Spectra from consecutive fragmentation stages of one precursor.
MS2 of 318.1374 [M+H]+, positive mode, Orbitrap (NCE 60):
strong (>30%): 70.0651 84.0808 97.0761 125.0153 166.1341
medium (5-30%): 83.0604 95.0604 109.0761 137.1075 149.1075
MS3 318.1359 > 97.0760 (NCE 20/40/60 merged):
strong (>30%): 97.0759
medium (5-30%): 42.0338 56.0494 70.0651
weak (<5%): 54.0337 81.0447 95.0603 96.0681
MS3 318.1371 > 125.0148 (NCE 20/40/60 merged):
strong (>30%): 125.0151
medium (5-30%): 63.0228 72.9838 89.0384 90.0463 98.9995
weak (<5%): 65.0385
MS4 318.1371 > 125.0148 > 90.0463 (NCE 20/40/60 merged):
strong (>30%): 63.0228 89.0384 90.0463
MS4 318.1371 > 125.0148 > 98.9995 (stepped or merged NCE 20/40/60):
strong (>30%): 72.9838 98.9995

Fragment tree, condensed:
C17H21ClN3O+ -(C12H12ClNO)-> C5H9N2+
C17H21ClN3O+ -(C10H15N3O)-> C7H6Cl+ -(Cl)-> C7H6+
C17H21ClN3O+ -(C10H15N3O)-> C7H6Cl+ -(C2H2)-> C5H4Cl+
{"formula": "C17H20ClN3O", "smiles": "c1(CC(=O)N2CCCC(c3cncn3C)C2)ccccc1Cl"}
